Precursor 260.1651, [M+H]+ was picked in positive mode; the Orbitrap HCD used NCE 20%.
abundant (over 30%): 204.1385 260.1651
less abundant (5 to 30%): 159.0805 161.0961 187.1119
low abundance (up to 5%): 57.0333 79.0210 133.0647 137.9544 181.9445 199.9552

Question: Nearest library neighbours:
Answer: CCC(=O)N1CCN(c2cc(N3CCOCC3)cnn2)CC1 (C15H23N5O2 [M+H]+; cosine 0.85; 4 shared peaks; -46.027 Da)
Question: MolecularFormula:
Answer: C16H21NO2
Question: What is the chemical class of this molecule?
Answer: Benzenoids > Indanes
Question: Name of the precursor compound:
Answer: Ramelteon
Question: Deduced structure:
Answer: CCC(=O)NCCC1CCc2ccc3c(c21)CCO3
